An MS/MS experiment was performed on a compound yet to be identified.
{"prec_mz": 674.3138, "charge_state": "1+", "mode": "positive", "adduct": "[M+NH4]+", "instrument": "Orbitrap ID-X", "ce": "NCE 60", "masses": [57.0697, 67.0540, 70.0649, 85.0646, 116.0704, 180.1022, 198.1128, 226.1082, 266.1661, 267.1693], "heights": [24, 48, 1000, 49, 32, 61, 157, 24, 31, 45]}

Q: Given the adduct [M+NH4]+, what is the neutral mass? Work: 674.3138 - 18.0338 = 656.2800 Da.
The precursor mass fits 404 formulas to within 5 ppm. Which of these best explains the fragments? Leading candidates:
C34H51Cl2O6P -0.1 ppm, 100%
C40H37FN4O4 +0.1 ppm, 100%
C31H48N2O9S2 -0.2 ppm, 100%
C36H42F2O9 +0.4 ppm, 100%
C30H44N2O14 +1.1 ppm, 100%
Spectrum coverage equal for C30H44N2O14 and C36H42F2O9. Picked C30H44N2O14, +1.1 ppm, RDBE 10.
Main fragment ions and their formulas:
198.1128 C10H16NO3+, loss of C20H32N2O11
180.1022 C10H14NO2+, loss of C20H34N2O12
116.0704 C5H10NO2+, loss of C25H38N2O12
85.0646 C5H9O+, loss of C25H39N3O13
70.0649 C4H8N+, loss of C26H40N2O14; pyrrolinium (proline/pyrrolidine immonium)
67.0540 C5H7+, loss of C25H41N3O14
Identified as amyloid P-IN-1 (C30H44N2O14); SMILES: O=C(OCOC(=O)C1CCCN1C(=O)CCCCC(=O)N1CCCC1C(=O)OCOC(=O)OC1CCOCC1)OC1CCOCC1
